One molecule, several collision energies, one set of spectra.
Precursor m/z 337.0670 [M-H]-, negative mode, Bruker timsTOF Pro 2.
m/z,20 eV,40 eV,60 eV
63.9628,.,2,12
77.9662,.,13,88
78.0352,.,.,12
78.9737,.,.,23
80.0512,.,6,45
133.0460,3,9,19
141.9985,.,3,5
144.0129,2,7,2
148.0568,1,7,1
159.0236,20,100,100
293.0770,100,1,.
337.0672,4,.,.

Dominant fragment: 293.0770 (C14H14FN2O2S-) at low energy, 159.0236 (C5H7N2O2S-) at high energy.
What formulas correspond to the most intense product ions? 293.0770 C14H14FN2O2S-; 159.0236 C5H7N2O2S-; 133.0460 C9H6F-; 78.9737 HNO2S-; 78.0352 C5H4N-; 77.9662 NO2S-; 63.9628 O2S-. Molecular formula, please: C15H15FN2O4S. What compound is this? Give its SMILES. Cn1cc(S(=O)(=O)NC2CCc3cc(F)ccc32)cc1C(=O)O.
